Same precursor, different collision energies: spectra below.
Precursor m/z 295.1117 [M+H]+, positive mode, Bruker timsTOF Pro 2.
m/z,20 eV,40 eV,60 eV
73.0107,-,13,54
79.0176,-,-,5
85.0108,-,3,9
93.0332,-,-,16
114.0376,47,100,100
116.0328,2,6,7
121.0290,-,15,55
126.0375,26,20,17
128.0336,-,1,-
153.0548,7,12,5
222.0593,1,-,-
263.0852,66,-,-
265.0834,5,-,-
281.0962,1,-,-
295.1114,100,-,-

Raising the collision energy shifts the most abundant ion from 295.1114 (C14H19N2O3S+) to 114.0376 (C5H8NS+).
Assigned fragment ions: 263.0852 C13H15N2O2S+, 153.0548 C8H9O3+, 126.0375 C6H8NS+, 121.0290 C7H5O2+, 114.0376 C5H8NS+, 93.0332 C6H5O+. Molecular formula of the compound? C14H18N2O3S. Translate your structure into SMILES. COC(=O)c1cc(CNCc2sc(C)nc2C)oc1C.
